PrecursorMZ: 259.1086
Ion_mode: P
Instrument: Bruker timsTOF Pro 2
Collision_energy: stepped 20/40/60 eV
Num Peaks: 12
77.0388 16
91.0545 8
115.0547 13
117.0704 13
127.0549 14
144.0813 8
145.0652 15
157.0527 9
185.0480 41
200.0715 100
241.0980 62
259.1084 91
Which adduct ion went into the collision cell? [M+H]+
Assigned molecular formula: C14H14N2O3
Translate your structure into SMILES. CNC(=O)c1cc(Oc2cccc(O)c2C)ccn1
